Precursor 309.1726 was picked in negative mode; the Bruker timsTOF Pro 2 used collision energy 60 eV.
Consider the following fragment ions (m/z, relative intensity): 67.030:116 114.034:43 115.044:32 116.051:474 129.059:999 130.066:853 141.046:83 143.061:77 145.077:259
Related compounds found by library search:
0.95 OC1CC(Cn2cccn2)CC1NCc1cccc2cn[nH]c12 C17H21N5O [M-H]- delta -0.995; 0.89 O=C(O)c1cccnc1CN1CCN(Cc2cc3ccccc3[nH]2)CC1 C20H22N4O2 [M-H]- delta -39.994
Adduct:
[M-H]-
Molecular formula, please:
C18H22N4O
Identify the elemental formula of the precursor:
C18H21N4O-
Major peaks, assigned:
145.077 C9H9N2-; 143.061 C9H7N2-; 130.066 C9H8N-; 129.059 C9H7N-; 116.051 C8H6N-; 115.044 C8H5N-; 114.034 C8H4N-; 67.030 C3H3N2-
What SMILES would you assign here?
C1(NCc2cccc3cc[nH]c23)CC(Cn2cccn2)CC1O
